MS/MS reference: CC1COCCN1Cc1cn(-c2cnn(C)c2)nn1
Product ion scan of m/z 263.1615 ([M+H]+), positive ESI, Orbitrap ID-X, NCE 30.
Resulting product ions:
42.0337   10; 66.0335   12; 80.0492   7; 93.0444   8
95.0601   2; 102.0910   9; 107.0601   46; 108.0553   3
114.0910   31; 119.0475   2; 128.1067   7; 134.0709   100
136.0752   3; 138.0910   5; 151.0752   3; 263.1616   2
